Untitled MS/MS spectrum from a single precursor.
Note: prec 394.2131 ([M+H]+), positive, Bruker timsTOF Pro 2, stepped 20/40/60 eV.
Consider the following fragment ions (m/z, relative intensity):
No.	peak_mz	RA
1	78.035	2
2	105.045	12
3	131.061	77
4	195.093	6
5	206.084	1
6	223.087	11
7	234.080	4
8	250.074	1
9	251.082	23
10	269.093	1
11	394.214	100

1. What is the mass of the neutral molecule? 393.2052
2. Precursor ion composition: C23H28N3O3+
3. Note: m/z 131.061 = C8H7N2+
4. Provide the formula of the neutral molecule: C23H27N3O3
5. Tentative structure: C(C)C1(CO)CCCN(C(=O)c2cccc(OCc3cn4ccccc4n3)c2)C1
6. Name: {3-ethyl-1-[3-({imidazo[1,2-a]pyridin-2-yl}methoxy)benzoyl]piperidin-3-yl}methanol
